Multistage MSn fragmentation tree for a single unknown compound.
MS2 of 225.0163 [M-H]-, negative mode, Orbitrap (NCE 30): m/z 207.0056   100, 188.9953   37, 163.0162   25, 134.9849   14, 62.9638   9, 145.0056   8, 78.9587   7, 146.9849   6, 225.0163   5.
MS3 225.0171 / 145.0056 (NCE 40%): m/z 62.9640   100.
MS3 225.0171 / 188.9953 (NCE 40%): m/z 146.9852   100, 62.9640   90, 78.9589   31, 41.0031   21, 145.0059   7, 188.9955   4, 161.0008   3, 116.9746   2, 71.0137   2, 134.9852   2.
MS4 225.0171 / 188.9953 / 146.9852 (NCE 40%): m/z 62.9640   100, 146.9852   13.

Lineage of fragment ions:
C6H10O7P-, minus CH4O4 gives C5H6O3P-
C6H10O7P-, minus H4O2 gives C6H6O5P-, minus C2H2O gives C4H4O4P-
Which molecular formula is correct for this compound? C6H11O7P
Compound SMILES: C(C(CCC(=O)O)C(=O)O)P(=O)(O)O
